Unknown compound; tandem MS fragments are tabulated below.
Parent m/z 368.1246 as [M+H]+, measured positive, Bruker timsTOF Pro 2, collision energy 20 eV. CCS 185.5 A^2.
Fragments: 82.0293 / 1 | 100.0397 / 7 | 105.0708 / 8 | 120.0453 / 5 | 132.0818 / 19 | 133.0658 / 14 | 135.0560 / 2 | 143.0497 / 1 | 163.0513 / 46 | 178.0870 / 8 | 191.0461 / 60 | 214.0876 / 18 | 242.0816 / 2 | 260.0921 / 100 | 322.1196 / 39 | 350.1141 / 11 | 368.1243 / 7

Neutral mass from [M+H]+: 368.1246 - 1.0073 = 367.1173 Da.
Tolerance 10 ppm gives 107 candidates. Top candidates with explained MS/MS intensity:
C12H17N9O3S -0.5 ppm, 100%
C19H17N3O5 +1.4 ppm, 100%
C16H18FN3O6 -1.7 ppm, 100%
Tie-break: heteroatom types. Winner C19H17N3O5 (+1.4 ppm, RDBE 13); runner-up C12H17N9O3S needs more element kinds.
Identify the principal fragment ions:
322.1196 C18H16N3O3+, loss of formic acid (or H2O + CO) (CH2O2)
214.0876 C13H12NO2+, loss of C6H6N2O3
191.0461 C9H7N2O3+, loss of C10H11NO2
163.0513 C8H7N2O2+, loss of C11H11NO3
132.0818 C9H10N+, loss of C10H8N2O5
Interpreted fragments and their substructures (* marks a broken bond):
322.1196 *C1Cc2ccccc2CN1C(=O)CCc1nc(-c2ccco2)no1
214.0876 *CCC(=O)N1Cc2ccccc2CC1C(*)=O
191.0461 *C(=O)CCc1nc(-c2ccco2)no1
163.0513 *CCc1nc(-c2ccco2)no1
Structure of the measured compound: 2-{3-[3-(furan-2-yl)-1,2,4-oxadiazol-5-yl]propanoyl}-1,2,3,4-tetrahydroisoquinoline-3-carboxylic acid, C19H17N3O5, c1coc(-c2noc(CCC(=O)N3Cc4ccccc4CC3C(=O)O)n2)c1.
